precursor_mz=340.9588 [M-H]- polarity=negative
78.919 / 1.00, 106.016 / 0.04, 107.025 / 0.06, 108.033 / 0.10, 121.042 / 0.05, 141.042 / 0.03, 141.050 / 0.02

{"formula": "C12H11BrN2O3S", "fragments": "108.033 C5H4N2O-; 107.025 C5H3N2O-; 106.016 C5H2N2O-; 78.919 Br-", "diagnostic_ions": "78.919 = bromide", "smiles": "COc1ccnc(NS(=O)(=O)c2ccccc2Br)c1", "name": "2-bromo-N-(4-methoxypyridin-2-yl)benzene-1-sulfonamide", "instrument": "Bruker timsTOF Pro 2", "collision_energy": "60 eV", "ccs": "163.6"}
